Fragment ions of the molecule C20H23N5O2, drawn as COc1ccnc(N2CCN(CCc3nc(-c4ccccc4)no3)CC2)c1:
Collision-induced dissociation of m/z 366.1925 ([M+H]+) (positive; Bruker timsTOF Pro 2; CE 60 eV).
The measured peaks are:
Ion m/z|Relative
80.051|0.04
82.066|0.05
93.022|0.04
108.045|0.35
108.069|0.09
125.072|0.16
133.076|0.08
134.048|0.08
134.084|0.06
135.055|0.05
136.064|0.07
137.072|0.06
147.056|0.04
149.072|0.14
151.087|1.00
161.072|0.03
162.079|0.09
163.087|0.05
175.087|0.05
177.103|0.58
Ion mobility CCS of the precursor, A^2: 182.0
